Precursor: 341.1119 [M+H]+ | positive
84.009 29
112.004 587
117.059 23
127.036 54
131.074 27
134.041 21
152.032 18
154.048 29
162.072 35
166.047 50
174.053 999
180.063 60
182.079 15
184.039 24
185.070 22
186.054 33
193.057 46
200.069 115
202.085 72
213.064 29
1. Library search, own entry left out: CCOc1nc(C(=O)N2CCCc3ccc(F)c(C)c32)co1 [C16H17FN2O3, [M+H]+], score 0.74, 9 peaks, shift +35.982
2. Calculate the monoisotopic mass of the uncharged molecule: 340.1035
3. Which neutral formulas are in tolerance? C10H20N4O7S (-1.9 ppm), C16H15F3N2O3 (+3.4 ppm), C21H18ClFO (+4.7 ppm), C19H20N2S2 (-6.4 ppm); 88 CHNOPSFCl formulas within 10 ppm
4. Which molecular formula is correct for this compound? C16H15F3N2O3
5. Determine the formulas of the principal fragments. 202.085 C10H11F3N+; 200.069 C10H9F3N+; 174.053 C8H7F3N+; 112.004 C4H2NO3+
6. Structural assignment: CCOc1nc(C(=O)N2CCCc3c2cccc3C(F)(F)F)co1
7. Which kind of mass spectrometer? Bruker timsTOF Pro 2
8. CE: 60 eV
9. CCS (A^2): 172.8
